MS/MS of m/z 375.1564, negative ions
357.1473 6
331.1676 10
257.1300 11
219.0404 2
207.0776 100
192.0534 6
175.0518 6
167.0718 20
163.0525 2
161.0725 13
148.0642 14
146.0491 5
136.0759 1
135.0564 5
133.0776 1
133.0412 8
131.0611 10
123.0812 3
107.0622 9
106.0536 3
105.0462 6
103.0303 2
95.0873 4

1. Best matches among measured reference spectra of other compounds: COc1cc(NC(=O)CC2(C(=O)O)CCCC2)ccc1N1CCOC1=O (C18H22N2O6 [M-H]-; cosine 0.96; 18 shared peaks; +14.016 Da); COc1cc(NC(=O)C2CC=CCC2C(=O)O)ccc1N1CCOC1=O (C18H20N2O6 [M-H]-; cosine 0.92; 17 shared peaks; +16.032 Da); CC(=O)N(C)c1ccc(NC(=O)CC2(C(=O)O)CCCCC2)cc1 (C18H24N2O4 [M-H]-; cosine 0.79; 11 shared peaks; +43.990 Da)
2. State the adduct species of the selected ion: [M-H]-
3. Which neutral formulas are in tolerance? C19H24N2O6 (+0.6 ppm), C20H28N2OS2 (-1.7 ppm), C19H24F4O3 (-6.6 ppm); 96 CHNOPSFCl formulas within 10 ppm
4. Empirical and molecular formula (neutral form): C19H24N2O6
5. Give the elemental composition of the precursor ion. C19H23N2O6-
6. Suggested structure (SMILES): COc1cc(NC(=O)CC2(C(=O)O)CCCCC2)ccc1N1CCOC1=O
7. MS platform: Bruker timsTOF Pro 2
8. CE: 40 eV
9. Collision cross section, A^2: 198.4
